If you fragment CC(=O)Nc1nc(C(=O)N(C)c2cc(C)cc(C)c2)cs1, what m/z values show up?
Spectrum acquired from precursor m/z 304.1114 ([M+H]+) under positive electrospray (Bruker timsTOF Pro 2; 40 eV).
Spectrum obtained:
126.9963:100[C4H3N2OS+] 169.0070:44[C6H5N2O2S+] 99.0013:8[C3H3N2S+]
CCS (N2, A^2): 171.2
